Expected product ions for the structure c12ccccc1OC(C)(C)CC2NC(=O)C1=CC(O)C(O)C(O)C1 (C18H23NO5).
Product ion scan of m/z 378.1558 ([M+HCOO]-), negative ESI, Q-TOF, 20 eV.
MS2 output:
strong (>30%): 296.1291 [C18H18NO3-] 314.1395 [C18H20NO4-] 332.1502 [C18H22NO5-]
medium (5-30%): 111.0454 [C6H7O2-] 258.1135 [C15H16NO3-] 286.1447 [C17H20NO3-] 378.1548
weak (<5%): 288.1242 [C16H18NO4-]
Ion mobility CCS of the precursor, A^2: 192.3
